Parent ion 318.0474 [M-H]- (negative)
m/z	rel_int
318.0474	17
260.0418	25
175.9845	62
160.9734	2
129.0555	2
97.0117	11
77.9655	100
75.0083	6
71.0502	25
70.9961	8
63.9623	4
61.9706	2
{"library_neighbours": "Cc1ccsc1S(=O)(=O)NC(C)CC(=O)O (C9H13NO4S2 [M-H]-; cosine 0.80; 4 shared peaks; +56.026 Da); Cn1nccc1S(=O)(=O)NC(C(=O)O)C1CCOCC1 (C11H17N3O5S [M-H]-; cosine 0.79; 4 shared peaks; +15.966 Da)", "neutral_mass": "319.0548", "formula": "C12H17NO5S2", "precursor_ion": "C12H16NO5S2-", "fragments": "260.0418 C10H14NO3S2-; 175.9845 C5H6NO2S2-; 97.0117 C5H5S-; 77.9655 NO2S-; 75.0083 C2H3O3-; 71.0502 C4H7O-; 63.9623 O2S-", "smiles": "Cc1ccsc1S(=O)(=O)N1CCC(OCC(=O)O)CC1", "instrument": "Orbitrap ID-X, MSn scans merged into one pseudo-MS2", "collision_energy": "NCE 20/30/40/60 merged"}
